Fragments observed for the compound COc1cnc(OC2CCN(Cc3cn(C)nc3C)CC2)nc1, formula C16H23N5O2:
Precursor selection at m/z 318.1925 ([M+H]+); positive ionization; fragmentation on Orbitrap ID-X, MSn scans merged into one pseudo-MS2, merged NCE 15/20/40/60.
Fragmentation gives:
over 30%: 109.0758. 5 to 30%: 42.0338, 68.0493, 192.1495, 235.1191, 318.1931. up to 5%: 245.0972.
